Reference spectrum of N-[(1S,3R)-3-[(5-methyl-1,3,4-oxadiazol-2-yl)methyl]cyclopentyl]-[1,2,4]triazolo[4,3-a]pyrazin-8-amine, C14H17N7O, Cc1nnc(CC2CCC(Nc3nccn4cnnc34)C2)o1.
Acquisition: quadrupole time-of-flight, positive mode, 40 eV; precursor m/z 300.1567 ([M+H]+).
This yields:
67.055 50
82.041 82
99.056 210
109.051 134
136.062 999
165.103 149
